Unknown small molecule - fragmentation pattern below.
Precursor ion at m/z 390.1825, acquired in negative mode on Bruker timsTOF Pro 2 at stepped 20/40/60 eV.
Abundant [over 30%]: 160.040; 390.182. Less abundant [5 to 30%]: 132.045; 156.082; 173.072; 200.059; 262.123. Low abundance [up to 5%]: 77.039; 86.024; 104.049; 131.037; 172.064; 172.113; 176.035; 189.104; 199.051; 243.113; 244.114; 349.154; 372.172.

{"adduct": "[M-H]-", "formula": "C23H25N3O3", "smiles": "Cc1noc(-c2ccccc2)c1NC(=O)N(CCO)C1CCCc2ccccc21"}
